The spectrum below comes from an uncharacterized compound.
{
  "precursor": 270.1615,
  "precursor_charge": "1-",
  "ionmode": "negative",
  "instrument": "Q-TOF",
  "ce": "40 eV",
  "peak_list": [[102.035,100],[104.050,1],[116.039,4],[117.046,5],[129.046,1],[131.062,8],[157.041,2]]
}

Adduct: [M-H]-
Formula: C16H21N3O
Groups: amide; aniline nitrogen; nitrile; benzene ring
Smiles: CC1CCCC(NC(=O)CNc2ccc(C#N)cc2)C1
